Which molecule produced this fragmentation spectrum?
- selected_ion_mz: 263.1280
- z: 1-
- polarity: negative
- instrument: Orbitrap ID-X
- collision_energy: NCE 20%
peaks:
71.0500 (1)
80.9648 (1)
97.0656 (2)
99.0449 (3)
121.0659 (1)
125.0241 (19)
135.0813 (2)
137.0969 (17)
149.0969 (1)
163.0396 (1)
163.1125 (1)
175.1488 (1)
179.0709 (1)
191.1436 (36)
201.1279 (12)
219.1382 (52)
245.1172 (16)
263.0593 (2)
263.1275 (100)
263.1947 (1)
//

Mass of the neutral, [M-H]- basis: 263.1280 + 1.0073 = 264.1353 Da
Formula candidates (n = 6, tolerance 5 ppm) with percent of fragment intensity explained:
C10H21ClN4O2 -0.1 ppm, 68%
C9H21N4O3P +0.6 ppm, 77%
C8H17FN6O3 +2.5 ppm, 39%
C13H22F2OS -2.5 ppm, 59%
C15H20O4 -3.3 ppm, 99%
Checked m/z 175.1488 again - fits C13H19- under C15H20O4, nothing fits under C9H21N4O3P.
Fragment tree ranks C15H20O4 first (-3.3 ppm, RDBE 6).
Given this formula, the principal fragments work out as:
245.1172 C15H17O3-, loss of water (H2O)
219.1382 C14H19O2-, loss of carbon dioxide (CO2)
201.1279 C14H17O-, loss of CH2O3
191.1436 C13H19O-, loss of C2O3
Cleaved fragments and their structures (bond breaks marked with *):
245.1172 *C12CC(C)=CCCC(C)C(=O)CC1=C(C)C(=O)O2
219.1382 *C(C)=C1CC(=O)C(C)CCC=C(C)CC1(*)O
Our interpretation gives (9E)-11a-hydroxy-3,6,10-trimethyl-6,7,8,11-tetrahydro-4H-cyclodeca[b]furan-2,5-dione (C15H20O4): CC1=CCCC(C)C(=O)CC2=C(C)C(=O)OC2(O)C1
Which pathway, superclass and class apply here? Terpenoids > Sesquiterpenoids
Source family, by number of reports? Zingiberaceae
